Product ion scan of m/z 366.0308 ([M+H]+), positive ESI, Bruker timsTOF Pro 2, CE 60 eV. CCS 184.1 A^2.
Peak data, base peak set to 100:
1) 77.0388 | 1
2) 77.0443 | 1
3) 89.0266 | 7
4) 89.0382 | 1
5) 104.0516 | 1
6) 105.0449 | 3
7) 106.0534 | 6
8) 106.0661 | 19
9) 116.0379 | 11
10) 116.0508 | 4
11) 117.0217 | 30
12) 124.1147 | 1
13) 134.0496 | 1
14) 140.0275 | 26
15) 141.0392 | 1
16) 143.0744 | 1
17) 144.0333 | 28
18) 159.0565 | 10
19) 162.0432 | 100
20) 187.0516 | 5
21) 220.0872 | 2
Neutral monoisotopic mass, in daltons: 365.0237. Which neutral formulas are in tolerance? C15H12ClN3O4S (-0.5 ppm), C15H10Cl2FN5O (-3.1 ppm), C18H5F2N3O4 (-3.5 ppm), C10H9F6N3O3S (-9.2 ppm), C9H9F5N3O5P (+9.7 ppm); 145 CHNOPSFCl formulas within 10 ppm. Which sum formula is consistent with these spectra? C15H12ClN3O4S. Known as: N-(3-chloro-4-methylphenyl)-2,3-dioxo-1,2,3,4-tetrahydroquinoxaline-6-sulfonamide. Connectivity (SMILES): Cc1ccc(NS(=O)(=O)c2ccc3[nH]c(=O)c(=O)[nH]c3c2)cc1Cl.
